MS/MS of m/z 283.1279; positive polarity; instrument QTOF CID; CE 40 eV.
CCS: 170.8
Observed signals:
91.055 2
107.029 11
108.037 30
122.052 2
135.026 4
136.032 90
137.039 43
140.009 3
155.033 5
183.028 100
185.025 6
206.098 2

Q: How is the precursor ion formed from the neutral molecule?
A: [M+H]+
Q: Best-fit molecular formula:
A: C14H19FN2OS
Q: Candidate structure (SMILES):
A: CSCc1cc(C(=O)N2CCC(CN)C2)ccc1F
